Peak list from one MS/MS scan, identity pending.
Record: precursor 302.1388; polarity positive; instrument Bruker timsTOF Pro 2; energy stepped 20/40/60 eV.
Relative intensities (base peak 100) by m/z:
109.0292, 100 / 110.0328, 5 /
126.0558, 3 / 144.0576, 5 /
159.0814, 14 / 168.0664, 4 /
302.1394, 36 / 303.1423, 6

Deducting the [M+H]+ adduct from the precursor gives 302.1388 - 1.0073 = 301.1315 Da.
Elemental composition C17H19NO4 (+0.4 ppm, RDBE 9), picked from 31 formulas within 10 ppm.
The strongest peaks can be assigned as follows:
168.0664 C8H10NO3+, loss of C9H10O
159.0814 C11H11O+, loss of C6H9NO3
144.0576 C10H8O+, loss of C7H12NO3
126.0558 C6H8NO2+, loss of C11H12O2
109.0292 C6H5O2+, loss of C11H15NO2
Interpreted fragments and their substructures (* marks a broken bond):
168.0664 *C(O)CN(*)C(=O)c1ccoc1C
126.0558 *N(*)C(=O)c1ccoc1C
109.0292 *C(=O)c1ccoc1C
We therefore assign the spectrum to C1(c2cccc(OC)c2)CC(O)CN1C(=O)c1ccoc1C, a compound of formula C17H19NO4.
